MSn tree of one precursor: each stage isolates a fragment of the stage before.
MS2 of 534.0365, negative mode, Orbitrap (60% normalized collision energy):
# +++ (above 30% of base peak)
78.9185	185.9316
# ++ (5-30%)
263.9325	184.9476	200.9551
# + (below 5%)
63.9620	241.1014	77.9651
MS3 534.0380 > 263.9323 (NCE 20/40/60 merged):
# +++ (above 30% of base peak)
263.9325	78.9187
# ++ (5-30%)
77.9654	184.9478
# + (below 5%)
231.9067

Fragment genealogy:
C27H21BrNO4S- -(C20H14O)-> C7H7BrNO3S-
Precursor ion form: [M-H]-. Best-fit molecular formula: C27H22BrNO4S. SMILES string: COc1ccc(Br)cc1S(=O)(=O)NC(=O)C=Cc1ccccc1Cc1ccc2ccccc2c1.
